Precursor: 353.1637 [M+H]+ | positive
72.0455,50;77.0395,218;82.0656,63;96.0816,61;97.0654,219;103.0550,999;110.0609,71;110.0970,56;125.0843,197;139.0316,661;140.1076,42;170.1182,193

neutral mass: 352.1554
candidate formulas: C19H20F4N2 (+0.5 ppm), C18H25ClN2O3 (+3.0 ppm), C15H26ClF5O (-8.0 ppm); 59 CHNOPSFCl formulas within 10 ppm
formula: C18H25ClN2O3
fragments: 170.1182 C9H16NO2+; 139.0316 C8H8Cl+; 125.0843 C7H11NO+; 110.0609 C6H8NO+; 103.0550 C8H7+; 97.0654 C6H9O+; 82.0656 C5H8N+; 77.0395 C6H5+
smiles: CC(NC(=O)CN1CCOC2(CCOCC2)C1)c1ccccc1Cl
instrument: Bruker timsTOF Pro 2
collision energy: 60 eV
ccs: 184.4
